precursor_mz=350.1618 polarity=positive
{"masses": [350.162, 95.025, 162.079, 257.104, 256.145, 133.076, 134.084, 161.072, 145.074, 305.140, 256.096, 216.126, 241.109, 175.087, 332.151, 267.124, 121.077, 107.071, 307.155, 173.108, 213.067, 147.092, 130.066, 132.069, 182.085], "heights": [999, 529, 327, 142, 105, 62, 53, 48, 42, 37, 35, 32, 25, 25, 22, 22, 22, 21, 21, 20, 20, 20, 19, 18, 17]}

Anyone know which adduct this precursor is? [M+H]+. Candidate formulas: C19H19N5O2 (+1.9 ppm), C12H24FN7S2 (+7.6 ppm), C13H23F4NO5 (+9.4 ppm); 55 CHNOPSFCl formulas within 10 ppm. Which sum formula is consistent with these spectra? C19H19N5O2. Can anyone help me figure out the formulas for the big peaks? 257.104 C13H13N4O2+, 256.145 C15H18N3O+, 134.084 C8H10N2+, 133.076 C8H9N2+, 95.025 C4H3N2O+. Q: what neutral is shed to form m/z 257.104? C6H7N. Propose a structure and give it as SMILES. N#CCC1(CN2C(=O)CCc3cc(NC(=O)c4cn[nH]c4)ccc32)CC1. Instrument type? Bruker timsTOF Pro 2. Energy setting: 20/40/60 eV combined. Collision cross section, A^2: 183.3.
